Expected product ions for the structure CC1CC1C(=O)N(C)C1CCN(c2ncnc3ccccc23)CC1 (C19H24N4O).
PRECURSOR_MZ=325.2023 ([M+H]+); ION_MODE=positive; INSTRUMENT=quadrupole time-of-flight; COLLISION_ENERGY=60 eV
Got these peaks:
83.049 5 C5H7O+
102.034 4
104.050 5 C7H6N+
129.045 18 C8H5N2+
131.061 29 C8H7N2+
146.072 3 C8H8N3+
157.065 22
158.072 100 C9H8N3+
170.072 4 C10H8N3+
172.089 3 C10H10N3+
184.087 3 C11H10N3+
212.119 3 C13H14N3+
Ion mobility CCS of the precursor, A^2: 180.5
